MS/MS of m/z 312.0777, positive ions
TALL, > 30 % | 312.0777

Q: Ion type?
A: [M+H]+
Q: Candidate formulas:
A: C14H12F3N3S (+0.1 ppm), C13H14ClF4NO (+1.3 ppm), C12H14F4NO2P (+1.9 ppm), C12H19Cl2NO4 (+4.2 ppm), C9H7F2N9O2 (+4.3 ppm); 29 CHNOPSFCl formulas within 5 ppm
Q: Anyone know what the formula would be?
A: C14H12F3N3S
Q: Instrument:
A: Orbitrap ID-X
Q: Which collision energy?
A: 20% (normalized)
